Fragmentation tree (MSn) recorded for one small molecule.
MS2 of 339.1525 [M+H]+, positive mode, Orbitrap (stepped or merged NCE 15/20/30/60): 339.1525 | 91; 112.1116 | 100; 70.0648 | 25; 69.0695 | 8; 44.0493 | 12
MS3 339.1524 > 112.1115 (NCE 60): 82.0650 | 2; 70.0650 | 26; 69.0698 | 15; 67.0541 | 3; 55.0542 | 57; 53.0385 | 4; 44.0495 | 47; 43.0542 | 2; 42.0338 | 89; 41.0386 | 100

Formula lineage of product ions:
C20H23N2OS+ -(C13H9NOS)-> C7H14N+
Formula	C20H22N2OS
Smiles	CC1CCN(CC(=O)N2c3ccccc3Sc3ccccc32)CC1
Name	10-[(4-methyl-1-piperidinyl)acetyl]-10H-phenothiazine
